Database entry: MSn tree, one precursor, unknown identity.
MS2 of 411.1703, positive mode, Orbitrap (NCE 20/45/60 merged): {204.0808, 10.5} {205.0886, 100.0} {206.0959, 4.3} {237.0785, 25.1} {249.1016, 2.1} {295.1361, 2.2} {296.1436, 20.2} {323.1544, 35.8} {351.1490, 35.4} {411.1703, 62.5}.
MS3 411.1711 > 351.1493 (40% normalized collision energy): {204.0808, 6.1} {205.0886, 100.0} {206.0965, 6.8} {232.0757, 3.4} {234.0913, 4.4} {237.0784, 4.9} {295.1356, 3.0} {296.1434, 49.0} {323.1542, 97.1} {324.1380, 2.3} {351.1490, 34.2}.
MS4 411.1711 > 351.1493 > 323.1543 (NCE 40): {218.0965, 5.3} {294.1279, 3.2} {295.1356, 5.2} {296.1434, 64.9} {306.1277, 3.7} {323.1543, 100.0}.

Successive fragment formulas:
C26H23N2O3+ -(C2H4O2)-> C24H19N2O+ -(CO)-> C23H19N2+
ADDUCT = [M+H]+
FORMULA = C26H22N2O3
CLASS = Organic acids and derivatives > Carboxylic acids and derivatives > Amino acids, peptides, and analogues
SMILES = COC(=O)C(Cc1ccccc1)NC(=O)c1cc(-c2ccccc2)nc2ccccc12
